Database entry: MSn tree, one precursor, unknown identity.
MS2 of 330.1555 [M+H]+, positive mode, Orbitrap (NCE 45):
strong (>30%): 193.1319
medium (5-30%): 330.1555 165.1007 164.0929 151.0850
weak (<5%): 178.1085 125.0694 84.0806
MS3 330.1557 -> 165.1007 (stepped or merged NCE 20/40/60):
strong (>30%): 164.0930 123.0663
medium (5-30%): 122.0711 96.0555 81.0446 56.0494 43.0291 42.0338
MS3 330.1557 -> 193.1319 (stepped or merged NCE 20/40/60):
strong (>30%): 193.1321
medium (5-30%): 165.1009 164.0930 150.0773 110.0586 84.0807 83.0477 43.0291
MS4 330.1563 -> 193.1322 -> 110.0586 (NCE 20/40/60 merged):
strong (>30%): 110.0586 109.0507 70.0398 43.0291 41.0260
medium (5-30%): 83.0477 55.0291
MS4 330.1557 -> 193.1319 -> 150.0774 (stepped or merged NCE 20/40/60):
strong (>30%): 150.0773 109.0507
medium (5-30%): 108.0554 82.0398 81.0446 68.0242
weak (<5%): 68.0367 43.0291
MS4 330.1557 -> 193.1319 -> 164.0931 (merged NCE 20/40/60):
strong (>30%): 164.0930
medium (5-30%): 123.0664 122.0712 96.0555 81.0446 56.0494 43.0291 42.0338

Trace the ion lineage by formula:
C16H20N5O3+ -(C9H9O3)-> C7H11N5+
C16H20N5O3+ -(C7H5O3)-> C9H15N5+ -(C5H9N)-> C4H6N4+
C16H20N5O3+ -(C7H5O3)-> C9H15N5+ -(C3H7)-> C6H8N5+
C16H20N5O3+ -(C7H5O3)-> C9H15N5+ -(C2H5)-> C7H10N5+
{"formula": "C16H19N5O3", "smiles": "Nc1nc(COc2ccc3c(c2)OCO3)nc(N2CCCCC2)n1"}
